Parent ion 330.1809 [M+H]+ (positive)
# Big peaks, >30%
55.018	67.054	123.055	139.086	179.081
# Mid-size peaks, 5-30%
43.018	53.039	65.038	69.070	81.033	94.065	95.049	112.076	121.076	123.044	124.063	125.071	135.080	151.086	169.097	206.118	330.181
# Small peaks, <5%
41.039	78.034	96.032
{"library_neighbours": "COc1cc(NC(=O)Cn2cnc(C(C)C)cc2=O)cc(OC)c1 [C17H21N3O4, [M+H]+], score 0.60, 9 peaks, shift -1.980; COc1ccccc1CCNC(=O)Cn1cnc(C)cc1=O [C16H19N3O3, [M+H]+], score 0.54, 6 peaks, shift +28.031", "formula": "C18H23N3O3", "precursor_ion": "C18H24N3O3+", "fragments": "179.081 C9H11N2O2+, 151.086 C8H11N2O+, 139.086 C7H11N2O+, 124.063 C6H8N2O+, 123.055 C6H7N2O+, 67.054 C5H7+, 55.018 C3H3O+, 43.018 C2H3O+", "smiles": "O=c1cc(C(C)C)ncn1CC(=O)NCCc1cccc(OC)c1", "instrument": "Orbitrap ID-X, MSn scans merged into one pseudo-MS2", "collision_energy": "NCE 20/30/40/60 merged"}
